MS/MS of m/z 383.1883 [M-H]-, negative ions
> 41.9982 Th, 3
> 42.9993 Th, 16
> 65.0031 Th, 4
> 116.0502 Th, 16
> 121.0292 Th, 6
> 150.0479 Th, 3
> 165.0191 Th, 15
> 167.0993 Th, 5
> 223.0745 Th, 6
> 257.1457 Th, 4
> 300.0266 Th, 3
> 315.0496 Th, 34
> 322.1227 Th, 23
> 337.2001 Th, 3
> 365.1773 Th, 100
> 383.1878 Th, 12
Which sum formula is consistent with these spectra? C19H25BN4O4. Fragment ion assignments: 365.1773 C19H22BN4O3-, 257.1457 C14H18BN2O2-, 167.0993 C7H12BN2O2-, 116.0502 C8H6N-, 42.9993 BO2-. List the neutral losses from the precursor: H2O (water) to 365.1773. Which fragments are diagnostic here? 41.9982 = cyanate. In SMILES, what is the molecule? CC(C)CC(NC(=O)C(Cc1ccccc1)NC(=O)c1cnccn1)B(O)O. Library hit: Bortezomib. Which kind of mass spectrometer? Orbitrap ID-X, MSn scans merged into one pseudo-MS2. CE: NCE 15/20/40/60 merged.
